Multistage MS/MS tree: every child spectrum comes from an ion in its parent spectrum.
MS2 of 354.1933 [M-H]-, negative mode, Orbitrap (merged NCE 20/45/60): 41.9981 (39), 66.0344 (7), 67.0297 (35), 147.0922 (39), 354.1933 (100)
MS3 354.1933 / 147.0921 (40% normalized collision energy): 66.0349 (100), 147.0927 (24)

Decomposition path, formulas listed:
C19H24N5O2-, minus C10H13N3O2 gives C9H11N2-
Q: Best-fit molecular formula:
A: C19H25N5O2
Q: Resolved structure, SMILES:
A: Cc1nc(C2CC2)nc(C)c1C(=O)NC1CC(Cn2cccn2)CC1O
